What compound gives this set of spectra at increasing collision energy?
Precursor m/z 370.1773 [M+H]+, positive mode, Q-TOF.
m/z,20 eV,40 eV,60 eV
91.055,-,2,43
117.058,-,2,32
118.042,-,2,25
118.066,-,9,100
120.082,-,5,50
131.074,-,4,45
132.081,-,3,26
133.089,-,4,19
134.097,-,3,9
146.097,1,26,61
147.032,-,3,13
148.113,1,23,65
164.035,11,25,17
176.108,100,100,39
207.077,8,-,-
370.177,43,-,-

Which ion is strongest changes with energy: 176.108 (C11H14NO+) at the low end, 118.066 (C8H8N+) at the high end.
Q: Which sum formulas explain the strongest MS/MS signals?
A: 176.108 C11H14NO+; 164.035 C8H6NO3+; 148.113 C10H14N+; 147.032 C8H5NO2+; 146.097 C10H12N+; 133.089 C9H11N+; 132.081 C9H10N+; 131.074 C9H9N+
Q: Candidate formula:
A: C20H23N3O4
Q: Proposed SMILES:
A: N(C)(Cc1ccccc1N1CCOCC1)C(=O)c1ccc(C)c([N+](=O)[O-])c1
Q: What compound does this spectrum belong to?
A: N,4-dimethyl-N-{[2-(morpholin-4-yl)phenyl]methyl}-3-nitrobenzamide
